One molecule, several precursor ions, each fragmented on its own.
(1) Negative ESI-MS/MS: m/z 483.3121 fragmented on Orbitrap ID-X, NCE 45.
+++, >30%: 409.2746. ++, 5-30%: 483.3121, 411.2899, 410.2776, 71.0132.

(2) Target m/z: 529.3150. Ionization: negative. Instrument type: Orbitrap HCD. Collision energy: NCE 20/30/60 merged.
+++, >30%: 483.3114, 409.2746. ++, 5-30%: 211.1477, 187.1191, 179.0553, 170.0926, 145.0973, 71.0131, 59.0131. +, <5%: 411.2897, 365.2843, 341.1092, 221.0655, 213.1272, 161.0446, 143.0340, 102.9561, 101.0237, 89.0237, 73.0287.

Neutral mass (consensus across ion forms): 484.3194 from 483.3121 as [M-H]-; 484.3168 from 529.3150 as [M+HCOO]-
Question: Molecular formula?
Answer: C30H44O5
Question: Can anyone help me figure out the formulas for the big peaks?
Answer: from the [M-H]- precursor, 411.2899 C27H39O3-; 409.2746 C27H37O3-; 71.0132 C3H3O2-
Question: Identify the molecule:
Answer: Poricoic acid B
Question: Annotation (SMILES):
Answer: C=C(C)C1CC=C2C(=CCC3(C)C(C(CCC=C(C)C)C(=O)O)C(O)CC23C)C1(C)CCC(=O)O
